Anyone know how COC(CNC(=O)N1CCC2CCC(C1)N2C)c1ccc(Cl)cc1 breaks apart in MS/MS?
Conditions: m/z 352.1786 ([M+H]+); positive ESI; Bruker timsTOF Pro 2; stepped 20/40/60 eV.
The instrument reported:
352.1795 86
320.1537 26
167.1189 100
152.0950 3
141.1395 4
139.1240 3
125.0719 5
113.0719 5
111.0562 11
110.0972 2
99.0560 6
98.0976 4
81.0708 3
79.0550 3
